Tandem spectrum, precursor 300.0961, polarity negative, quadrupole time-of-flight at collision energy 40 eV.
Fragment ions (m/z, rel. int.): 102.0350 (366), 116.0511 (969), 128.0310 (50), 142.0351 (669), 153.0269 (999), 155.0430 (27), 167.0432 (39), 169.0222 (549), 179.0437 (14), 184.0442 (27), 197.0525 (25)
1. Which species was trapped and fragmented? [M-H]-
2. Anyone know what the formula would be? C16H13F2N3O
3. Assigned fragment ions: 169.0222 C7H3F2N2O-, 153.0269 C7H3F2N2-, 142.0351 C6H4F2N2-, 116.0511 C8H6N-, 102.0350 C7H4N-
4. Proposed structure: O=C(C)Nc1cc(F)c(F)cc1NCc1ccccc1C#N
5. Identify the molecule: N-(2-{[(2-cyanophenyl)methyl]amino}-4,5-difluorophenyl)acetamide
